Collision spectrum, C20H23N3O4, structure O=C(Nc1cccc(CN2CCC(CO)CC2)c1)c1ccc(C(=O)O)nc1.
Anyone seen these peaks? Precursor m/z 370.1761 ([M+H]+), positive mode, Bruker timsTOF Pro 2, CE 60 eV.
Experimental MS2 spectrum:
Mz: [77.0385, 78.0336, 106.0293, 132.0447, 156.0814, 166.0652, 167.0726, 168.0686, 182.0840, 183.0680, 184.0757, 192.0681, 193.0767, 196.0639, 209.0711, 211.0866]
int: [0.18, 0.43, 0.76, 1.00, 0.45, 0.48, 0.46, 0.20, 0.39, 0.22, 0.18, 0.20, 0.24, 0.26, 0.21, 0.36]
CCS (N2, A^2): 194.1
